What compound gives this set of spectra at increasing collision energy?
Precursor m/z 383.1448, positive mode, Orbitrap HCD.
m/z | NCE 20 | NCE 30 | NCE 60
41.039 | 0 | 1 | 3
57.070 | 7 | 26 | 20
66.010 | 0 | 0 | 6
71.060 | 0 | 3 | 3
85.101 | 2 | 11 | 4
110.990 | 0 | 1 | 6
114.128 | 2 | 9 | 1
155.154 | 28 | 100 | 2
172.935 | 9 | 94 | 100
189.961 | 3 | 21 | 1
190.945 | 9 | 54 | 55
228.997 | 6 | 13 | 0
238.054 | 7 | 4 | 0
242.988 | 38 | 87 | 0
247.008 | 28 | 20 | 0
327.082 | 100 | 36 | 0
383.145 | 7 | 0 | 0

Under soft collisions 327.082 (C13H20BrN4O+) leads; under hard collisions 172.935 (C4H2BrN2O+) leads.
1. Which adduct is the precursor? [M+H]+
2. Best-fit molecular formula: C17H27BrN4O
3. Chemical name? 4-bromo-1-tert-butyl-N-(2-cyanoethyl)-N-(2-ethylbutyl)-1H-pyrazole-3-carboxamide
4. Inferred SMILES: CCC(CC)CN(CCC#N)C(=O)c1nn(C(C)(C)C)cc1Br
